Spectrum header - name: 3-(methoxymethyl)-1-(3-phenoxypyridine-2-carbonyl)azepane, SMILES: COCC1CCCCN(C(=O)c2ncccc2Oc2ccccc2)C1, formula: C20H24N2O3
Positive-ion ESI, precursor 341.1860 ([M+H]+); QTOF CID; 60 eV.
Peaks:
115.055 100
141.058 12 C10H7N+
142.066 53 C10H8N+
170.061 51 C11H8NO+
198.056 86 C12H8NO2+
CCS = 178.9
